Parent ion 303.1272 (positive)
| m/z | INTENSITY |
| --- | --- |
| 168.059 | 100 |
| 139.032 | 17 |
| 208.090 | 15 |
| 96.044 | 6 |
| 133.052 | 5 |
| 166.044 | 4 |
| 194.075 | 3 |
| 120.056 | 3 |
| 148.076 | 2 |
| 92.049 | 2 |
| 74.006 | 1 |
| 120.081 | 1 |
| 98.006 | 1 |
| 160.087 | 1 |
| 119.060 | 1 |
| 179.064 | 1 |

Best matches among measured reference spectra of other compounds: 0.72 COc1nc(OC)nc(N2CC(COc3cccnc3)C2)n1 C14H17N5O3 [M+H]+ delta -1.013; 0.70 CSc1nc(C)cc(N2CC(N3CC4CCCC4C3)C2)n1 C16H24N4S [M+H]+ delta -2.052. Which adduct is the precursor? [M+H]+. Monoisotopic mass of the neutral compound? 302.1201. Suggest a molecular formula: C15H18N4OS. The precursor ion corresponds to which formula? C15H19N4OS+. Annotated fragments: 208.090 C10H14N3S+; 194.075 C9H12N3S+; 168.059 C7H10N3S+; 166.044 C7H8N3S+; 139.032 C6H7N2S+; 133.052 C8H7NO+; 120.056 C6H6N3+; 96.044 C5H6NO+. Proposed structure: S(C)c1nc(C)cc(N2CC(COc3cccnc3)C2)n1. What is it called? 4-methyl-2-(methylsulfanyl)-6-{3-[(pyridin-3-yloxy)methyl]azetidin-1-yl}pyrimidine. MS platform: Orbitrap ID-X. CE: NCE 60.
